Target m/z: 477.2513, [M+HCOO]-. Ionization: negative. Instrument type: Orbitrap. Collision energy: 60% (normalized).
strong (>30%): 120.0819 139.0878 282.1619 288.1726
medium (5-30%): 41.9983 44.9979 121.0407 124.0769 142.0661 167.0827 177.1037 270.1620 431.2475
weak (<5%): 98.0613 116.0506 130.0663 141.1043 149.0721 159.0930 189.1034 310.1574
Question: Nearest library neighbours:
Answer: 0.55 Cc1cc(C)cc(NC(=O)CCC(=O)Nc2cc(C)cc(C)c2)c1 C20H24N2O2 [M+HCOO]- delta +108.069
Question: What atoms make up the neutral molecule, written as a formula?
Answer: C26H32N4O2
Question: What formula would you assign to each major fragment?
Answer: 288.1726 C16H22N3O2-, 282.1619 C17H20N3O-, 167.0827 C8H11N2O2-, 139.0878 C7H11N2O-, 120.0819 C8H10N-
Question: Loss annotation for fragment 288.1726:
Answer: C11H11NO2
Question: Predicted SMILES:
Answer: Cc1cc(C)cc(NC(=O)CN2CCC(C(=O)NCCc3c[nH]c4ccccc34)CC2)c1
